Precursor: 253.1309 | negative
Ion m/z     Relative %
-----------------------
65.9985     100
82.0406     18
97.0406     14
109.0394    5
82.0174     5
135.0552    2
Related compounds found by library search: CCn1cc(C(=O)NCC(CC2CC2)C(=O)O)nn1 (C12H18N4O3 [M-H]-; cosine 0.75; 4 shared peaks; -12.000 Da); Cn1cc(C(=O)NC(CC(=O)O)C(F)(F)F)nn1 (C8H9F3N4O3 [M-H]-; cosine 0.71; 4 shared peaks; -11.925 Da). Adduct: [M-H]-. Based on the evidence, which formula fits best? C11H18N4O3. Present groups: carboxylic acid; amide. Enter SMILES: CCC(CC)(CC(=O)O)NC(=O)c1cn(C)nn1. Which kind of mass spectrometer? Bruker timsTOF Pro 2. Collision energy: 60 eV. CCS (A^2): 162.3.
